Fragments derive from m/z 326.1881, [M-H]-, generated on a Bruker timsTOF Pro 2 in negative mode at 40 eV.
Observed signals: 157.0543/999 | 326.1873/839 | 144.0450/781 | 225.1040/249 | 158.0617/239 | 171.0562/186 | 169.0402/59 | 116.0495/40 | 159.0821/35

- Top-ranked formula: C19H25N3O2
- What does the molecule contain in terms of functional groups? amide, phenol, secondary amine, benzene ring, pyridine, piperidine
- Annotation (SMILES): C1CC(NCc2cc3ccccc3nc2O)CCN1C(=O)C(C)C
